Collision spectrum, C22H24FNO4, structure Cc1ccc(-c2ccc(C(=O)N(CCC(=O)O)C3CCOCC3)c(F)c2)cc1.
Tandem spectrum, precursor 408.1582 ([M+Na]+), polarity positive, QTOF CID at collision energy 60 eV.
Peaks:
[
213.0716 100
170.0550 13
165.0702 11
170.0501 6
185.0775 5
85.0640 3
81.0564 2
214.0809 2
]
Ion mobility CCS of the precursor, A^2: 206.4
